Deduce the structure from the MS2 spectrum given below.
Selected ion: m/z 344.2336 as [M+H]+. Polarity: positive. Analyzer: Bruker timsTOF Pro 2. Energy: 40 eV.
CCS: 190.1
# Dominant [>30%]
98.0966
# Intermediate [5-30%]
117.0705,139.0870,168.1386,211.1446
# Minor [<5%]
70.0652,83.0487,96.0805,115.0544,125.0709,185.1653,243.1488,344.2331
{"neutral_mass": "343.2260", "precursor_ion": "C20H30N3O2+", "fragments": "211.1446 C11H19N2O2+, 139.0870 C7H11N2O+, 98.0966 C6H12N+", "formula": "C20H29N3O2", "rdbe": "8", "groups": "tertiary amine, urea, benzene ring, piperidine", "smiles": "O=C(NC1CCN(CC2CCOC2)CC1)NC1Cc2ccccc2C1", "name": "3-(2,3-dihydro-1H-inden-2-yl)-1-{1-[(oxolan-3-yl)methyl]piperidin-4-yl}urea"}
